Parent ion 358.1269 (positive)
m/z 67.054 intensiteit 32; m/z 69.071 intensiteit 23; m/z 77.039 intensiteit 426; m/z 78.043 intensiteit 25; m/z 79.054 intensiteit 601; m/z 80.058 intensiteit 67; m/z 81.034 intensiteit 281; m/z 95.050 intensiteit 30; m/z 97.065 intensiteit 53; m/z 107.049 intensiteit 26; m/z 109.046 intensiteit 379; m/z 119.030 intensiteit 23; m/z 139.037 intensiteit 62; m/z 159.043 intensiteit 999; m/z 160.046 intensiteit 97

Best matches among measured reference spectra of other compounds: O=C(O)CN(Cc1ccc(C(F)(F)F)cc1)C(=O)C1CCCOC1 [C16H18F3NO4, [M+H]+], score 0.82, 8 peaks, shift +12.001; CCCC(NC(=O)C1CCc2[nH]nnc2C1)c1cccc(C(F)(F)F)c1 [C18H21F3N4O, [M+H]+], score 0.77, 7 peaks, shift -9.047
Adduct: [M+H]+
Candidate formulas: C17H18F3NO4 (+2.3 ppm), C13H20FN7S2 (-2.6 ppm), C15H20F5NOS (+2.9 ppm); 76 CHNOPSFCl formulas within 10 ppm
What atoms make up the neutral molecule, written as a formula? C17H18F3NO4
Peaks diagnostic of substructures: 77.039 = phenyl
Canonical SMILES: O=C(O)CN(Cc1ccc(C(F)(F)F)cc1)C(=O)C1CC2CCC1O2
Which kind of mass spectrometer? Bruker timsTOF Pro 2
Energy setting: 60 eV
CCS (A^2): 178.3
